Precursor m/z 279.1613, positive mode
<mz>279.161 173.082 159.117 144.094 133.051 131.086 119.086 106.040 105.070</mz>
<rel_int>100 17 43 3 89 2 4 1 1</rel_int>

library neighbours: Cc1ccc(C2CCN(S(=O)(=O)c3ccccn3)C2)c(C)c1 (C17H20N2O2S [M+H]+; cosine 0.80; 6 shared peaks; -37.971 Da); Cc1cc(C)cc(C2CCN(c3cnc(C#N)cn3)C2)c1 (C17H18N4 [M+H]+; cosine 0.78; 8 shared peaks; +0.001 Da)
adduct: [M+H]+
formula: C17H18N4
fragments: 173.082 C9H9N4+; 159.117 C12H15+; 133.051 C6H5N4+; 119.086 C9H11+
name: 5-[3-(2,4-dimethylphenyl)pyrrolidin-1-yl]pyrazine-2-carbonitrile
smiles: Cc1ccc(C2CCN(c3cnc(C#N)cn3)C2)c(C)c1
instrument: Bruker timsTOF Pro 2
collision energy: 20 eV
